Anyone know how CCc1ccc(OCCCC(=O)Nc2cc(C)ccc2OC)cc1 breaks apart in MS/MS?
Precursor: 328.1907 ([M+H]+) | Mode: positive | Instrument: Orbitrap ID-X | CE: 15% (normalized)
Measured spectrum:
m/z = 69.033, 138.091, 173.096, 191.106, 206.118, 328.190
Relative = 4, 58, 26, 96, 100, 33
ann = C4H5O+, C8H12NO+, C12H13O+, C12H15O2+, C12H16NO2+, C20H26NO3+
